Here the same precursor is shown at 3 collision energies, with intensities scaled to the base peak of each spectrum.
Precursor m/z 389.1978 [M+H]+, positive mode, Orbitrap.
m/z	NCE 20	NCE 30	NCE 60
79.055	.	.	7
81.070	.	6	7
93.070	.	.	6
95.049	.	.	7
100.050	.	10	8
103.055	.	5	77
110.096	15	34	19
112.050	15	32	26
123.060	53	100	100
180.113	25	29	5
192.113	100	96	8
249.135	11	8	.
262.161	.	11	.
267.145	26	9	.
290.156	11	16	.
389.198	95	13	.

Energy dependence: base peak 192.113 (C10H14N3O+) at low CE -> 123.060 (C8H8F+) at high CE.
Exercise: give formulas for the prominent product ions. 290.156 C17H21FNO2+, 267.145 C12H19N4O3+, 249.135 C12H17N4O2+, 192.113 C10H14N3O+, 180.113 C9H14N3O+, 123.060 C8H8F+, 112.050 C4H6N3O+, 110.096 C7H12N+. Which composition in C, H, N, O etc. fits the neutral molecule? C20H25FN4O3. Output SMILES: Cn1c(C2C(C3CC3)CCN2C(=O)COCCc2cccc(F)c2)n[nH]c1=O.
